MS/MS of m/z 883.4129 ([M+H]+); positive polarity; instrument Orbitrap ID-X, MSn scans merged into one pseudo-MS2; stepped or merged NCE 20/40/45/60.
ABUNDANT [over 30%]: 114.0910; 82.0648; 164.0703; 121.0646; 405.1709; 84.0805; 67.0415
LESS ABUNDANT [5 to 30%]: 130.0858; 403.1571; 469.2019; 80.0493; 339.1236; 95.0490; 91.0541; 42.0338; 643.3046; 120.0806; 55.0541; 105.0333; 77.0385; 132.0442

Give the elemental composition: C49H54N8O8
Give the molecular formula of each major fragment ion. 164.0703 C9H10NO2+, 130.0858 C6H12NO2+, 120.0806 C8H10N+, 114.0910 C6H12NO+, 91.0541 C7H7+, 84.0805 C5H10N+, 82.0648 C5H8N+, 55.0541 C4H7+
Structure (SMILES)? c12nc(C3CCC(C)N3C(=O)C(NC(=O)OC)C(C)C)[nH]c1ccc1cc3c(cc12)OCc1cc(-c2cnc(C4CC(COC)CN4C(=O)C(NC(=O)OC)c4ccccc4)[nH]2)ccc1-3
Molecule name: Velpatasvir
